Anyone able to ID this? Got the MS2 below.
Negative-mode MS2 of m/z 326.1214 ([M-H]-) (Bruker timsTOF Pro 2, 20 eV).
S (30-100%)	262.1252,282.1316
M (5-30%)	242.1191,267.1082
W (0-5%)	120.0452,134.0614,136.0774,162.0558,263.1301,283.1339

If [M-H]- is correct, the neutral compound is 326.1214 + 1.0073 = 327.1287 Da.
Mass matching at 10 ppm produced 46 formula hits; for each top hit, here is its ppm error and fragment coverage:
C16H19F2NO4 +1.4 ppm, 99%
C19H21NO2S -1.9 ppm, 99%
C19H18FNO3 +4.9 ppm, 99%
Tie-break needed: C16H19F2NO4 = C19H21NO2S on fragment coverage. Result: C16H19F2NO4 (+1.4 ppm, RDBE 7).
Identify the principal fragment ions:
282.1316 C15H18F2NO2-, loss of carbon dioxide (CO2)
267.1082 C14H15F2NO2-, loss of C2H3O2
262.1252 C15H17FNO2-, loss of CHFO2
242.1191 C15H16NO2-, loss of CH2F2O2
162.0558 C9H8NO2-, loss of C7H10F2O2
Bond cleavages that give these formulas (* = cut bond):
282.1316 *C(NC(=O)C1CCC(F)(F)CC1)c1ccc(OC)cc1
267.1082 *Oc1ccc(C(*)NC(=O)C2CCC(F)(F)CC2)cc1
The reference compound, C(NC(=O)C1CCC(F)(F)CC1)(C(=O)O)c1ccc(OC)cc1, has the formula C16H19F2NO4.
